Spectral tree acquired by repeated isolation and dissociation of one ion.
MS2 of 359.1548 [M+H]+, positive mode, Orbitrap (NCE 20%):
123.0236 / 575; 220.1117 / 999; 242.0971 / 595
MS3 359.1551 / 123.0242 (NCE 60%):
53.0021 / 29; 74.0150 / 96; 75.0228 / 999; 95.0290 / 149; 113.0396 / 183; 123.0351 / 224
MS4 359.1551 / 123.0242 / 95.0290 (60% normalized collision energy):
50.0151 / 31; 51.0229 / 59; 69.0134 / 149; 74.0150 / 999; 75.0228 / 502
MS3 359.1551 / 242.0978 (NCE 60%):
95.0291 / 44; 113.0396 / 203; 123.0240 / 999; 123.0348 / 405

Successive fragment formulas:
C23H20FN2O+, minus C16H16N2 gives C7H4FO+, minus CO gives C6H4F+
C23H20FN2O+, minus C8H7N gives C15H13FNO+
- Formula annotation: C23H19FN2O
- What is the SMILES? O=C(NCC(c1ccccc1)c1c[nH]c2ccccc12)c1ccc(F)cc1
